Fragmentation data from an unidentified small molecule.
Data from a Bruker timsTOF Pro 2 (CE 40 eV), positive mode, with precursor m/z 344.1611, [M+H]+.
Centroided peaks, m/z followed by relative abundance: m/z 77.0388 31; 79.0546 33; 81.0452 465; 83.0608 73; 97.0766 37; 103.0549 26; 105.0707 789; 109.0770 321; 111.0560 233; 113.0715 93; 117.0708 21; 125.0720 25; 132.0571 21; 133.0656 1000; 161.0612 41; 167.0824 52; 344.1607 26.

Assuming [M+H]+, subtracting the adduct gives 344.1611 - 1.0073 = 343.1538 Da for the neutral.
Even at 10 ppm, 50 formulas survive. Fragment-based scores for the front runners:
C11H21N9O2S -0.2 ppm, 100%
C15H22FN3O5 -1.5 ppm, 100%
C18H21N3O4 +1.8 ppm, 100%
C13H22ClN7O2 +4.3 ppm, 100%
Parsimony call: C18H21N3O4 (+1.8 ppm, RDBE 10) beats C11H21N9O2S, which covers the fragments equally but needs more heteroatom kinds.
Key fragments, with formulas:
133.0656 C9H9O+, loss of C9H13N3O3
113.0715 C5H9N2O+, loss of C13H13NO3
111.0560 C5H7N2O+, loss of C13H15NO3
109.0770 C6H9N2+, loss of C12H13NO4
105.0707 C8H9+, loss of C10H13N3O4
83.0608 C4H7N2+, loss of C14H15NO4
81.0452 C4H5N2+, loss of C14H17NO4
Give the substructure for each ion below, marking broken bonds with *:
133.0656 *C1Cc2cccc(C)c2O1
113.0715 *Cc1nc(CC)no1
111.0560 *Cc1nc(CC)no1
105.0707 *Cc1cccc(C)c1*
Annotation: C1C(OCc2nc(CC)no2)CN1C(=O)C1Cc2cccc(C)c2O1, C18H21N3O4
